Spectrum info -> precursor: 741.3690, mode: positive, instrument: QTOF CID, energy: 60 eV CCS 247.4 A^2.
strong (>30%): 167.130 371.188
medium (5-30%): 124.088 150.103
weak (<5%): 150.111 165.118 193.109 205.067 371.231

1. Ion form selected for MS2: [2M+H]+
2. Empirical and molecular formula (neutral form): C20H23FN4O2
3. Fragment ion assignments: 371.188 C20H24FN4O2+
4. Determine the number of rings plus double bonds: 11
5. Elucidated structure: C1CCCc2nnc(C(C)NC(=O)C3CC34CCOc3ccc(F)cc34)n21
